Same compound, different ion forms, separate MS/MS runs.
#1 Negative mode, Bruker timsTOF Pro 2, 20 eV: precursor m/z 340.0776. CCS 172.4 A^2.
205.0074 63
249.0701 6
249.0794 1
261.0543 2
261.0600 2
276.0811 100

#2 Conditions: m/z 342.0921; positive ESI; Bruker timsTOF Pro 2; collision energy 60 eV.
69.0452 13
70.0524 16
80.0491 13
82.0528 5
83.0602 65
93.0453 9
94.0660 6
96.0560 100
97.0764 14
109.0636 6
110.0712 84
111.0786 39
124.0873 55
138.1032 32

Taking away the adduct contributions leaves 341.0849 from 340.0776 as [M-H]-, 341.0848 from 342.0921 as [M+H]+.
1. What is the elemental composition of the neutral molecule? C14H16FN3O4S
2. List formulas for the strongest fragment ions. from the [M-H]- precursor, 276.0811 C13H14N3O2S-
3. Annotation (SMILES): CC(C)c1nn(C)cc1NS(=O)(=O)c1cccc(C(=O)O)c1F
